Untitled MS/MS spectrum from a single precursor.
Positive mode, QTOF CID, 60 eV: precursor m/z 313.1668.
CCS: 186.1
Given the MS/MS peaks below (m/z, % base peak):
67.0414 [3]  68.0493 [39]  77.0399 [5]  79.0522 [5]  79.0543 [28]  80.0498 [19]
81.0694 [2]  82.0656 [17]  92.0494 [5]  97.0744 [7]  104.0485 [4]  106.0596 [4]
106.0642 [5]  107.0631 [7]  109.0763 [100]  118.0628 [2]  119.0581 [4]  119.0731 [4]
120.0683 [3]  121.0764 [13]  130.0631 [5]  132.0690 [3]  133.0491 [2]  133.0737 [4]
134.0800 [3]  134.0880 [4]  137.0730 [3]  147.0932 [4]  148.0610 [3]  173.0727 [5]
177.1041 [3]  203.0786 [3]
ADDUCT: [M+H]+
FORMULA: C17H20N4O2
SMILES: Cc1cc(C)nn1CC(=O)Nc1ccc(N2CCCC2=O)cc1
